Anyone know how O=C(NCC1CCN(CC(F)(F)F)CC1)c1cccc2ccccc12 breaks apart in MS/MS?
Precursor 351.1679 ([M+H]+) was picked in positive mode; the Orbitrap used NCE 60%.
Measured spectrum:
    (127.0540 0.02) C10H7+
    (145.0644 0.29)
    (155.0486 1.00) C11H7O+
    (155.0605 0.23)
    (174.0403 0.03) C7H5F3N2+
    (180.0991 0.02) C8H13F3N+
